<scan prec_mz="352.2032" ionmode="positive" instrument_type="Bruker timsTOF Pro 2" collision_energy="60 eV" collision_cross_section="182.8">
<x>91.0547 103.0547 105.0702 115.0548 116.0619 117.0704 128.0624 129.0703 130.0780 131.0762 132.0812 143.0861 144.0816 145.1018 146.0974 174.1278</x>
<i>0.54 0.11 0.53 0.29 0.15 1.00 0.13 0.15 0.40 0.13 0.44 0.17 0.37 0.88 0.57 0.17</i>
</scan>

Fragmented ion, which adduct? [M+H]+
Empirical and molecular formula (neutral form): C21H25N3O2
Resolved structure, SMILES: C1c2ccccc2CN(CC(=O)Nc2cccc(NC(C)=O)c2)C1CC
